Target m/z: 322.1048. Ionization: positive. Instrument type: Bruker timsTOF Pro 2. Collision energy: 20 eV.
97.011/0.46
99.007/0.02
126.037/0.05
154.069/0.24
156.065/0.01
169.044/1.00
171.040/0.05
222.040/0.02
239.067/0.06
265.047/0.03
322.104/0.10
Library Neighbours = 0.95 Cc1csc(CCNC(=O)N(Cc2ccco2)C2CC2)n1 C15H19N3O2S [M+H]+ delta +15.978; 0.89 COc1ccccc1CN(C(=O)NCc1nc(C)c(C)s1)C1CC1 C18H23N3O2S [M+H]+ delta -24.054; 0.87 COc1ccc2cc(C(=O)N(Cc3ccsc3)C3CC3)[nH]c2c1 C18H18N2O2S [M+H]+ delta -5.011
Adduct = [M+H]+
Neutral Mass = 321.0970
Candidate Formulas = C8H16F4N5O2P (-0.8 ppm), C15H19N3OS2 (+1.8 ppm), C19H15NO4 (-8.0 ppm); 62 CHNOPSFCl formulas within 10 ppm
Formula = C15H19N3OS2
Precursor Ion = C15H20N3OS2+
Fragments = 169.044 C7H9N2OS+, 154.069 C8H12NS+, 126.037 C6H8NS+, 97.011 C5H5S+
Rdbe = 8
Smiles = Cc1csc(CCNC(=O)N(Cc2cccs2)C2CC2)n1
